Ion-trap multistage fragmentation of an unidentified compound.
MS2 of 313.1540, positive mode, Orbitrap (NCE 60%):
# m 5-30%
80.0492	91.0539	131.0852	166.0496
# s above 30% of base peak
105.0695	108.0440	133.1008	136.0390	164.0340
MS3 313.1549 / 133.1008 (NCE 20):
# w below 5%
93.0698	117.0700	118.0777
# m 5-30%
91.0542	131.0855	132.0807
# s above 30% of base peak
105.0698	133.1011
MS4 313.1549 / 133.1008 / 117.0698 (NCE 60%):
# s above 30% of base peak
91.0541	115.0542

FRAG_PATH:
C18H21N2O3+, minus C8H8N2O3 gives C10H13+, minus CH4 gives C9H9+
Q: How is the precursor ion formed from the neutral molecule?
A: [M+H]+
Q: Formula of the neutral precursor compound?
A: C18H20N2O3
Q: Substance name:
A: 6-methyl-5-({[4-(propan-2-yl)phenyl]methyl}carbamoyl)pyridine-3-carboxylic acid
Q: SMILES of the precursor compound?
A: Cc1ncc(C(=O)O)cc1C(=O)NCc1ccc(C(C)C)cc1
